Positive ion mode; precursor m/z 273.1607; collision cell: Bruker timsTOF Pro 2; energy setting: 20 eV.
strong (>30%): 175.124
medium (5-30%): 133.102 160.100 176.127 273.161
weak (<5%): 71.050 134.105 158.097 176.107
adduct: [M+H]+
candidate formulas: C8H22ClFN6O (+2.4 ppm), C16H20N2O2 (+3.5 ppm), C13H24N2O2S (-8.9 ppm), C11H18F2N6 (-9.8 ppm); 15 CHNOPSFCl formulas within 10 ppm
formula: C16H20N2O2
fragments: 175.124 C11H15N2+; 160.100 C10H12N2+; 133.102 C10H13+
groups: benzene ring
smiles: Cc1cc(C)c(Cc2noc(C3CCCO3)n2)c(C)c1
